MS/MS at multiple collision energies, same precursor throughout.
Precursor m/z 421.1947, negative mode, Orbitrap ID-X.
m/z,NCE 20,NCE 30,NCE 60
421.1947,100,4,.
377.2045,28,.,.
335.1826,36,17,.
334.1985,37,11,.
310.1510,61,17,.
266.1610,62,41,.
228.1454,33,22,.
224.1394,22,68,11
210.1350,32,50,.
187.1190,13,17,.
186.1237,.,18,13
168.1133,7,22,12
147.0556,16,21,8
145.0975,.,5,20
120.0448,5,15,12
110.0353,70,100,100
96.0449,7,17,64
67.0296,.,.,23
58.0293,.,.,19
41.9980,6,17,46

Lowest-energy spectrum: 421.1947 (C17H25N8O5-) on top. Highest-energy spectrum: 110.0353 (C4H4N3O-) on top.
{"adduct": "[M-H]-", "formula": "C17H26N8O5", "class": "Organic acids and derivatives > Carboxylic acids and derivatives", "smiles": "CN(CCC(N)CC(=O)NC1C=CC(n2ccc(N)nc2=O)OC1C(=O)O)C(=N)N", "name": "Blasticidin S"}
